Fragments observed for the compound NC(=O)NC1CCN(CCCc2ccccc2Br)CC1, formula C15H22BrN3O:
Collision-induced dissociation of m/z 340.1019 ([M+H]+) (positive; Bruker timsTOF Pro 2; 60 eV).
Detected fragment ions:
m/z 70.0657|8 = C4H8N+,84.0814|6 = C5H10N+,89.0389|8 = C7H5+,90.0468|25 = C7H6+,96.0811|15 = C6H10N+,98.0967|32 = C6H12N+,110.0970|3 = C7H12N+,111.1034|2 = C7H13N+,117.0700|14 = C9H9+,118.0778|5 = C9H10+,168.9648|100 = C7H6Br+
CCS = 170.4
